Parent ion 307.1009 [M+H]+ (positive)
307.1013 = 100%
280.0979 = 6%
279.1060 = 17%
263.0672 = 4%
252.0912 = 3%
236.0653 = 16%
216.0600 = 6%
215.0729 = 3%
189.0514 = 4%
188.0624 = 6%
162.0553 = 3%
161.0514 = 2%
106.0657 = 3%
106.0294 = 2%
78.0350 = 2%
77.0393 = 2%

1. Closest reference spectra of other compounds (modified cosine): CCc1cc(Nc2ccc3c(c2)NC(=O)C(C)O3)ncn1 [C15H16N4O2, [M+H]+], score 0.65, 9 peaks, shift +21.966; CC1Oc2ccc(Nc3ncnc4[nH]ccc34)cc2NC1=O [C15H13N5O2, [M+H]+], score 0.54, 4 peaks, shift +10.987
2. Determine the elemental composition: C14H12F2N4O2
3. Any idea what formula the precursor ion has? C14H13F2N4O2+
4. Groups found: lactam, aniline nitrogen, benzene ring, pyrimidine
5. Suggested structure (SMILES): CC1Oc2ccc(Nc3cc(C(F)F)ncn3)cc2NC1=O
6. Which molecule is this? 6-{[6-(difluoromethyl)pyrimidin-4-yl]amino}-2-methyl-3,4-dihydro-2H-1,4-benzoxazin-3-one
7. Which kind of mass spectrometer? Bruker timsTOF Pro 2
8. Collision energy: 20/40/60 eV combined
9. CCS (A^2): 174.7
